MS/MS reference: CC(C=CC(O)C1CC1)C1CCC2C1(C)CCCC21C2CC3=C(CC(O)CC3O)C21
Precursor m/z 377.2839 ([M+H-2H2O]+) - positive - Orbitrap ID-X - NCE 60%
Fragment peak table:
mz[67.054]=74,mz[79.054]=53,mz[81.069]=50,mz[91.054]=63,mz[93.069]=43,mz[105.069]=48,
mz[107.085]=57,mz[117.069]=100
